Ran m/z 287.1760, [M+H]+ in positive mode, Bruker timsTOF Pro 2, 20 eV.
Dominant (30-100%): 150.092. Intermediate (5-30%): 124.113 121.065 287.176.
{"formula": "C17H22N2O2", "smiles": "CCn1c(C)cc(C(=O)NCc2ccccc2OC)c1C"}
